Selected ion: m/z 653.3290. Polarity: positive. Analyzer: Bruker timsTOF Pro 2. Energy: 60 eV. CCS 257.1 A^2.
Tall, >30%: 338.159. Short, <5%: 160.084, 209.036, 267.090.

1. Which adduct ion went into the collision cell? [2M+Na]+
2. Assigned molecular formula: C16H21N5O2
3. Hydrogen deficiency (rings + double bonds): 9
4. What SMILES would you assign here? Cc1cc(C)nc(CNC(=O)c2n[nH]c3c2CC(C)OC3C)n1
